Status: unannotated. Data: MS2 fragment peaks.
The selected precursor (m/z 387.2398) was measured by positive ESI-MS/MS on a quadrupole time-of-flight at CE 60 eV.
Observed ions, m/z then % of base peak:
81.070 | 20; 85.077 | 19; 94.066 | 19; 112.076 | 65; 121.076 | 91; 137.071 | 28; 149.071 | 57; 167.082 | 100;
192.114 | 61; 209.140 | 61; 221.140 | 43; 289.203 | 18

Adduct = [M+H]+
Neutral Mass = 386.2318
Precursor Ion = C21H31N4O3+
Fragments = 192.114 C10H14N3O+; 167.082 C8H11N2O2+; 149.071 C8H9N2O+; 121.076 C7H9N2+; 112.076 C6H10NO+
Formula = C21H30N4O3
Rdbe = 9
Groups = amide, imidazole
Smiles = C1CN(C(=O)C2CC2)C2(CCOCC2)CCN1C(=O)C1CCc2cncn2C1
Name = 7-cyclopropanecarbonyl-10-{5H,6H,7H,8H-imidazo[1,5-a]pyridine-6-carbonyl}-3-oxa-7,10-diazaspiro[5.6]dodecane
